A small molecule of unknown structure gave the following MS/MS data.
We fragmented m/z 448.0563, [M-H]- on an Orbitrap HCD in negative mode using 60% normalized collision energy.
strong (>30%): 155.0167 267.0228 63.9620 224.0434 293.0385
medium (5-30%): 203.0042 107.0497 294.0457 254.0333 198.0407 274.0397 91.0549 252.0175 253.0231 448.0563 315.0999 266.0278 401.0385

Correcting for [M-H]-, the parent compound comes out at 448.0563 + 1.0073 = 449.0636 Da.
Candidates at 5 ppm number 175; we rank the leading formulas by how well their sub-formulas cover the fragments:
C17H14F2N7O2PS +0.1 ppm, 100%
C19H17F5NO2PS -0.4 ppm, 100%
C18H13F6N3O2S +0.7 ppm, 100%
Equal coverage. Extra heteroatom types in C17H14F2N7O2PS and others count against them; C18H13F6N3O2S stands (+0.7 ppm, RDBE 11).
What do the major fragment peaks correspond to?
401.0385 C17H10F5N2O2S-, loss of CH2FN
274.0397 C11H5F5N3-, loss of C7H7FO2S
224.0434 C10H5F3N3-, loss of C8H7F3O2S
203.0042 C5HF6N2-, loss of C13H11NO2S
155.0167 C7H7O2S-, loss of C11H5F6N3
91.0549 C7H7-, loss of C11H5F6N3O2S
63.9620 O2S-, loss of C18H12F6N3
Possible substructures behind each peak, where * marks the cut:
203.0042 *n1nc(C(F)(F)F)cc1C(F)(F)F
155.0167 *S(=O)(=O)c1ccc(C)cc1
91.0549 *c1ccc(C)cc1
Annotated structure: Pyr10 (C18H13F6N3O2S), Cc1ccc(S(=O)(=O)Nc2ccc(-n3nc(C(F)(F)F)cc3C(F)(F)F)cc2)cc1
Remember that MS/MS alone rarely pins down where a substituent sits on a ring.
